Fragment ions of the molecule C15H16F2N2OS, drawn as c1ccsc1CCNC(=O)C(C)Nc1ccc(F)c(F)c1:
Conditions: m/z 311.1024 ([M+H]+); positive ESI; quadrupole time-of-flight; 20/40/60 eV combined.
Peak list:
109.045 7
111.027 19
113.021 3
114.028 5
127.036 3
128.032 4
128.053 10
129.044 4
136.056 3
154.047 4
156.062 100
CCS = 170.0
